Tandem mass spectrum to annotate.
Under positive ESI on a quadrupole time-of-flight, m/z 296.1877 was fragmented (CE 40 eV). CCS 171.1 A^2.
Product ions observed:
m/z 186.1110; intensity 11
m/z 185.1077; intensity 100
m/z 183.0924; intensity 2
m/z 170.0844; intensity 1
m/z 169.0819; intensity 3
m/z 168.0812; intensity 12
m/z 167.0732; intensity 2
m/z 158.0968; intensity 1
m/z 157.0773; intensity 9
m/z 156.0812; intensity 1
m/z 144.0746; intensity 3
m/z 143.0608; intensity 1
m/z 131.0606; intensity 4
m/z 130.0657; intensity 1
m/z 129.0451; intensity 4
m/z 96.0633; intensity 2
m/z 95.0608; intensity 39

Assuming [M+H]+, what neutral mass results? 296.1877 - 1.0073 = 295.1804 Da.
Mass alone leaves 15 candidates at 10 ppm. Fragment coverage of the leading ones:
C14H22FN5O -1.4 ppm, 29%
C17H21N5 +2.5 ppm, 85%
C14H25N5S -9.0 ppm, 23%
We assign C17H21N5, which fits the MS/MS peaks best (+2.5 ppm; RDBE = 10).
Which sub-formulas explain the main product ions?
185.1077 C12H13N2+, loss of C5H9N3
168.0812 C12H10N+, loss of C5H12N4
157.0773 C10H9N2+, loss of C7H13N3
131.0606 C8H7N2+, loss of C9H15N3
129.0451 C8H5N2+, loss of C9H17N3
95.0608 C5H7N2+, loss of C12H15N3
Proposed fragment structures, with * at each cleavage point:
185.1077 *C1CCCN(c2ccccc2C#N)C1
95.0608 *Cc1c[nH]nc1C
Assigned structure Cc1n[nH]cc1CNC1CCCN(c2ccccc2C#N)C1; molecular formula C17H21N5.
